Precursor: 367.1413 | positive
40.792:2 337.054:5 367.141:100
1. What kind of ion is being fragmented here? [M+Na]+
2. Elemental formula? C22H20N2O2
3. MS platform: Orbitrap ID-X
4. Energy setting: NCE 20%
